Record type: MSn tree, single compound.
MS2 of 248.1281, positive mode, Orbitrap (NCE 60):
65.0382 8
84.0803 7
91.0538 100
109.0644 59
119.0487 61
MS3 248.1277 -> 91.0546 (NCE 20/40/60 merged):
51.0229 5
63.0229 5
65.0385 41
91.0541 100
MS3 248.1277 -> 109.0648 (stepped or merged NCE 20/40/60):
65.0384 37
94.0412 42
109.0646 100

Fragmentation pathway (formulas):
C14H18NO3+ -(C7H11NO3)-> C7H7+
How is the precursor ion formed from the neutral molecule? [M+H]+. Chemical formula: C14H17NO3. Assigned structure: O=C(O)C1CCCCN1C(=O)c1cccc(C)c1. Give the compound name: 1-(3-METHYLBENZOYL)PIPERIDINE-2-CARBOXYLIC ACID.
